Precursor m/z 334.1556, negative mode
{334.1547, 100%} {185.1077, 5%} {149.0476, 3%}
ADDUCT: [M-H]-
FORMULA: C20H21N3O2
FRAGMENTS: 185.1077 C12H13N2-; 149.0476 C8H7NO2-
GROUPS: amide, tertiary amine, benzene ring, indole
NAME: Tubastatin A
SMILES: CN1CCc2c(c3ccccc3n2Cc2ccc(C(=O)NO)cc2)C1
INSTRUMENT: Orbitrap ID-X
COLLISION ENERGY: NCE 20%
